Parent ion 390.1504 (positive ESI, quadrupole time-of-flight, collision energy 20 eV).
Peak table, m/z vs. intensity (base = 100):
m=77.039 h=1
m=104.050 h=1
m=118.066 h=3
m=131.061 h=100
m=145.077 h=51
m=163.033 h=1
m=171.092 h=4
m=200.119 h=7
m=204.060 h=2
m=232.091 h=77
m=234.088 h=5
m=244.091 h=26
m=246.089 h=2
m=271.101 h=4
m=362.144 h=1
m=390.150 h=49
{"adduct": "[M+H]+", "neutral_mass": "389.1423", "fragments": "244.091 C13H14N3S+; 232.091 C12H14N3S+; 200.119 C12H14N3+", "formula": "C20H19N7S", "rdbe": "15", "smiles": "C=CCn1c(SCc2nnnn2-c2ccccc2)nnc1-c1ccccc1C"}
